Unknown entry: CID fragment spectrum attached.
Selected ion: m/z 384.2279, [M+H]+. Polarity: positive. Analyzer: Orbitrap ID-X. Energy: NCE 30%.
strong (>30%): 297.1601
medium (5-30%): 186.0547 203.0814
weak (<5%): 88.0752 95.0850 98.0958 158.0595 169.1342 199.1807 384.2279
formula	C22H29N3O3
groups	amide, tertiary amine, benzene ring, pyridine, morpholine
smiles	O=C(Cn1ccc(=O)c2ccccc21)NCC1(N2CCOCC2)CCCCC1
